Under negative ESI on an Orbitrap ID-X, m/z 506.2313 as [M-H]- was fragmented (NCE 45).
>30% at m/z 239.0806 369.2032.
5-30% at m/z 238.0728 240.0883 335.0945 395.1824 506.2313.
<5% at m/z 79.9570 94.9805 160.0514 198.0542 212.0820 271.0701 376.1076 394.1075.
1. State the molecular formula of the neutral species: C26H30FN7O3
2. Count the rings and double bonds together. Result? 15
3. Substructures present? amide, alcohol, tertiary amine, aniline nitrogen, benzene ring, pyrazole, pyrimidine
4. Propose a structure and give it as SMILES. CCN(CCO)CCCOc1ccc2c(Nc3cc(CC(=O)Nc4cccc(F)c4)[nH]n3)ncnc2c1
